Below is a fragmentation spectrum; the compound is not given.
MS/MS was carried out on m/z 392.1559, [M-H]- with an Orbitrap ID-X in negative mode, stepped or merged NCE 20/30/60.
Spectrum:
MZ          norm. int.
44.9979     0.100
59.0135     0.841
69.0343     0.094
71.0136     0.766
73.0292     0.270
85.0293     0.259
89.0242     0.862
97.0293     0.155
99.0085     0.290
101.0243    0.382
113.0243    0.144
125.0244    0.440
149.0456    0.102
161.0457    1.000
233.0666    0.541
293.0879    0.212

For [M-H]- the neutral molecule weighs 392.1559 + 1.0073 = 393.1632.
My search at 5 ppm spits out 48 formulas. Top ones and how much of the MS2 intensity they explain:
C16H27NO10 -0.8 ppm, 100%
C12H23F4N5O5 -0.9 ppm, 93%
C11H24N9O5P -1.6 ppm, 100%
C15H22F3N5O4 +2.0 ppm, 100%
C17H31NO5S2 -3.0 ppm, 92%
Coverage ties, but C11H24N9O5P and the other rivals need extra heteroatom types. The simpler C16H27NO10 is right (-0.8 ppm; RDBE 4).
Fragment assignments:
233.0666 C9H13O7-, loss of C7H13NO3
161.0457 C6H9O5-, loss of C10H17NO5
125.0244 C6H5O3-, loss of C10H21NO7
101.0243 C4H5O3-, loss of C12H21NO7
99.0085 C4H3O3-, loss of C12H23NO7
89.0242 C3H5O3-, loss of C13H21NO7
73.0292 C3H5O2-, loss of C13H21NO8
71.0136 C3H3O2-, loss of C13H23NO8
59.0135 C2H3O2-, loss of C14H23NO8; acetate or sugar cross-ring ion
Fragmentation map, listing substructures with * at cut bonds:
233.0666 *C(O)C(O)C(*)COC1OCC(O)(CO)C1O
161.0457 *COC1OCC(O)(CO)C1O
101.0243 *C1OCC(*)(O)C1O
99.0085 *C1OCC(*)(O)C1O
What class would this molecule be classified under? Organic oxygen compounds > Organooxygen compounds > Carbohydrates and carbohydrate conjugates
These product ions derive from CC(C)C(C#N)OC1OC(COC2OCC(O)(CO)C2O)C(O)C(O)C1O, molecular formula C16H27NO10.
Isomers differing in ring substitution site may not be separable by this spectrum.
